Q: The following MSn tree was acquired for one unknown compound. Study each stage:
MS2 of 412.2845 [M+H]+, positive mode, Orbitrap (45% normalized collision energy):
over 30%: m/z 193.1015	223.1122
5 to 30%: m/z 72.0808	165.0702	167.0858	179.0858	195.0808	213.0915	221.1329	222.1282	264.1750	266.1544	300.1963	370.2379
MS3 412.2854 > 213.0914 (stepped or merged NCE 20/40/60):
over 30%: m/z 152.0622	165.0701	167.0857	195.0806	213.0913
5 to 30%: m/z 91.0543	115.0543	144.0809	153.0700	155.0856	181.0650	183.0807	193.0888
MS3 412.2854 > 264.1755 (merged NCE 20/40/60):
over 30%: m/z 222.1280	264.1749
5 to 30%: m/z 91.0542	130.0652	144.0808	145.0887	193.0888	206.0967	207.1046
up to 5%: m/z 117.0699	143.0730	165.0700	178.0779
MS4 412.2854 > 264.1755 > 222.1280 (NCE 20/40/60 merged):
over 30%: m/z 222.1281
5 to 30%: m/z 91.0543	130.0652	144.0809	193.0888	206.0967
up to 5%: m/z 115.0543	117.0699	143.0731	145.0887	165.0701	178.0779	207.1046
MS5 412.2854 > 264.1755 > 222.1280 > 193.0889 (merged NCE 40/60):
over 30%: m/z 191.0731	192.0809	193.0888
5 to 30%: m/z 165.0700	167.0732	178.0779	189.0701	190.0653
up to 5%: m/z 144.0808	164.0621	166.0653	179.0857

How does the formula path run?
C26H38NO3+ -(C12H25NO)-> C14H13O2+
C26H38NO3+ -(C7H16O3)-> C19H22N+ -(C3H6)-> C16H16N+ -(C2H5)-> C14H11N+
- Chemical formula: C26H37NO3
- Ontology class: Benzenoids > Benzene and substituted derivatives > Diphenylmethanes
- In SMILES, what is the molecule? CC(C)C(=O)Oc1ccc(CO)cc1C(CCN(C(C)C)C(C)C)c1ccccc1
- Compound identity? Fesoterodine
